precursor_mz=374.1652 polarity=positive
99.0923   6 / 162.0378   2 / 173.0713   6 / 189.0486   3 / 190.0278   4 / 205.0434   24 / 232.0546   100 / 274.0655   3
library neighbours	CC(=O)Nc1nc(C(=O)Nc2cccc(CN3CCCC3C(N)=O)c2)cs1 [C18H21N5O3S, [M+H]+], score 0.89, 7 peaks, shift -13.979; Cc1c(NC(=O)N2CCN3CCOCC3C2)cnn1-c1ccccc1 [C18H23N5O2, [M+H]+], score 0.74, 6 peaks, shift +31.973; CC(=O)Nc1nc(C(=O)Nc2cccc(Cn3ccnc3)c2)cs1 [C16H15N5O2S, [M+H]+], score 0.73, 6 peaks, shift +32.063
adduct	[M+H]+
neutral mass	373.1572
formula	C18H23N5O2S
rdbe	10
name	2-acetamido-N-{3-[(4-methylpiperazin-1-yl)methyl]phenyl}-1,3-thiazole-4-carboxamide
smiles	CC(=O)Nc1nc(C(=O)Nc2cccc(CN3CCN(C)CC3)c2)cs1
instrument	Bruker timsTOF Pro 2
collision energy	40 eV
ccs	194.4
